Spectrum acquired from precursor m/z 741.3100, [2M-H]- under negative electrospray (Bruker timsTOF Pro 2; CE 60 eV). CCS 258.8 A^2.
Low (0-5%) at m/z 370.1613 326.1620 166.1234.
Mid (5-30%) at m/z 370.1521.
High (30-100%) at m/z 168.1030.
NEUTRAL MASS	371.1594
FORMULA	C18H21N5O4
SMILES	O=C(O)C1CC2CCCCC2N1C(=O)CCc1nc(-c2ncccn2)no1
